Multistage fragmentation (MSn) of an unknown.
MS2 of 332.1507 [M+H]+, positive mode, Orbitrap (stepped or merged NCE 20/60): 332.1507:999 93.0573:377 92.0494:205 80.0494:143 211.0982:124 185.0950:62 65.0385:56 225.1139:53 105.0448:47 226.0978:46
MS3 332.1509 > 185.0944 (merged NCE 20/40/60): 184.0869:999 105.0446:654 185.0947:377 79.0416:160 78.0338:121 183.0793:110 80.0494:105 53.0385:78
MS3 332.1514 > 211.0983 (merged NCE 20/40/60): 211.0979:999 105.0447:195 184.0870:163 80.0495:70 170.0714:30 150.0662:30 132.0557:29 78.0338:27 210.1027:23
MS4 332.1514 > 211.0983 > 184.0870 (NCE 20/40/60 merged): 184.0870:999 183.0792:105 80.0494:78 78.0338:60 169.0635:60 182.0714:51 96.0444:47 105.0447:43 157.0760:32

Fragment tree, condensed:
C19H18N5O+ -(C8H7N2O)-> C11H11N3+
C19H18N5O+ -(C7H7NO)-> C12H11N4+ -(CHN)-> C11H10N3+
Q: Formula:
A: C19H17N5O
Q: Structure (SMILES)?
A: Cc1nc(-c2cccnc2)nc2c1CCC(=O)N2Cc1ccncc1
Q: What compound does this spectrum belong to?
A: 4-METHYL-2-(PYRIDIN-3-YL)-8-[(PYRIDIN-4-YL)METHYL]-5H,6H,7H,8H-PYRIDO[2,3-D]PYRIMIDIN-7-ONE
